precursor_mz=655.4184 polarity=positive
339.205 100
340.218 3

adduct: [2M+Na]+
formula: C19H28N2O2
precursor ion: C38H56N4NaO4+
instrument: Bruker timsTOF Pro 2
collision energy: stepped 20/40/60 eV
ccs: 278.3
